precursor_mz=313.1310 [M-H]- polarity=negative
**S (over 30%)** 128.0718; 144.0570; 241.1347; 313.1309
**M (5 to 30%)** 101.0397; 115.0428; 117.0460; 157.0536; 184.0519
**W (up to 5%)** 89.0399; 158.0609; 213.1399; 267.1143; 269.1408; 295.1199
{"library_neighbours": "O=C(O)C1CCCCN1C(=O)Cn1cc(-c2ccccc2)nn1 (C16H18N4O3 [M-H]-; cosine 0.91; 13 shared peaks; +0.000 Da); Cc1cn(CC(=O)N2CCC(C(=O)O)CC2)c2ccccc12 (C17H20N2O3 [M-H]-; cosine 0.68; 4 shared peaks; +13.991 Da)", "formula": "C16H18N4O3", "smiles": "c1ccc(-c2cn(CC(=O)N3CCCC3(C)C(=O)O)nn2)cc1", "instrument": "Bruker timsTOF Pro 2", "collision_energy": "stepped 20/40/60 eV", "ccs": "178.5"}
